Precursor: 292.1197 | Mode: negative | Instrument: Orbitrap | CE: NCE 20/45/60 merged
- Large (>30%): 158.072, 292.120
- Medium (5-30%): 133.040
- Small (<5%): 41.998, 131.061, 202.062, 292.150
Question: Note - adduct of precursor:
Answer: [M-H]-
Question: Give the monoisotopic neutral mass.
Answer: 293.1277
Question: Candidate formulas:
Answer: C16H23NS2 (-0.7 ppm), C12H20FNO6 (-1.7 ppm), C15H19NO5 (+2.2 ppm), C16H15N5O (-2.3 ppm), C13H21F2NO2S (+3.0 ppm); 11 CHNOPSFCl formulas within 5 ppm
Question: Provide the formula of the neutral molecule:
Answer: C16H15N5O
Question: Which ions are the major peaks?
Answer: 158.072 C9H8N3-, 133.040 C7H5N2O-, 41.998 CNO-
Question: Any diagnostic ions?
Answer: 41.998 = cyanate
Question: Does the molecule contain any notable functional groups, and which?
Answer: amide, pyridine, pyrazole
Question: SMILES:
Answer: Cc1cc(NC(=O)c2cncc(-c3cnn(C)c3)c2)ccn1
